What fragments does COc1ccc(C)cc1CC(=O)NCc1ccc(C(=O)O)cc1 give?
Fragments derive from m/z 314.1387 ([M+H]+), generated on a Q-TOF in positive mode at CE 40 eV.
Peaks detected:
105.070 100 C8H9+
135.081 70 C9H11O+
135.044 57 C8H7O2+
107.049 28 C7H7O+
79.054 11 C6H7+
77.038 10 C6H5+
107.086 9 C8H11+
Ion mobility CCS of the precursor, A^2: 180.1
